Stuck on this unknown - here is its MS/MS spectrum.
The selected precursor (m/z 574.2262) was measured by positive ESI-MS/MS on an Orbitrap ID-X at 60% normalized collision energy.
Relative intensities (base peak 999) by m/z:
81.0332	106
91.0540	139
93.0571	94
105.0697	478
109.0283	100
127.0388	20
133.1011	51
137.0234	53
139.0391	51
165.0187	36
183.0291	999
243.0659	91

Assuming [M+H]+, what neutral mass results? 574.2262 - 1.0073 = 573.2189 Da.
Formula: C33H35NO6S, +0.7 ppm, RDBE 17 (one of 254 candidates at 5 ppm).
Main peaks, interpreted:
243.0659 C14H11O4+, loss of C19H25NO2S
137.0234 C7H5O3+, loss of C26H31NO3S
109.0283 C6H5O2+, loss of C27H31NO4S
105.0697 C8H9+, loss of C25H27NO6S
93.0571 C6H7N+, loss of C27H29O6S
91.0540 C7H7+, loss of C26H29NO6S; benzyl/tropylium
81.0332 C5H5O+, loss of C28H31NO5S
Fragment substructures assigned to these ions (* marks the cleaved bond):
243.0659 *C(=O)c1cc(Cc2ccccc2*)c(O)c(O)c1O
137.0234 *Cc1cc(*)c(O)c(O)c1O
93.0571 *Nc1ccc(*)cc1
91.0540 *Cc1ccccc1*
Q: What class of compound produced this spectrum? Benzenoids > Benzene and substituted derivatives > Anilides
Verdict: TW-37, formula C33H35NO6S, SMILES CC(C)c1ccccc1Cc1cc(C(=O)Nc2ccc(S(=O)(=O)c3ccccc3C(C)(C)C)cc2)c(O)c(O)c1O.
